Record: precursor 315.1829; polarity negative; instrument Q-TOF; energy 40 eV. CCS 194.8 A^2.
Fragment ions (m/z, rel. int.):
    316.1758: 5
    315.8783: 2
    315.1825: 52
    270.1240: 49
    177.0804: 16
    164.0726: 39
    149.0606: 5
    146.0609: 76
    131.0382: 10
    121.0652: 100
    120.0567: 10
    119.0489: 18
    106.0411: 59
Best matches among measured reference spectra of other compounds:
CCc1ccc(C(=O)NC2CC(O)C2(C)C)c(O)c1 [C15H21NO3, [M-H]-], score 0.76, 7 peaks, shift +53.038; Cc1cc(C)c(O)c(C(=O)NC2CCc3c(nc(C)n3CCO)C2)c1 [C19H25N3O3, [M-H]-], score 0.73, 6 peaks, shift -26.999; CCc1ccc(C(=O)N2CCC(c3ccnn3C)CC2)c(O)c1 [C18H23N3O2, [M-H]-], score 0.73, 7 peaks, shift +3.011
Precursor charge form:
[M-H]-
Formula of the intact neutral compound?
C17H24N4O2
Which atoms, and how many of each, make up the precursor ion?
C17H23N4O2-
Exercise: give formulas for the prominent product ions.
270.1240 C15H16N3O2-, 146.0609 C9H8NO-, 121.0652 C8H9O-
What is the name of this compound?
N-[2-(dimethylamino)-2-(1-methyl-1H-pyrazol-4-yl)ethyl]-4-ethyl-2-hydroxybenzamide
Which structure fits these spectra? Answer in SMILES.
CCc1ccc(C(=O)NCC(c2cnn(C)c2)N(C)C)c(O)c1
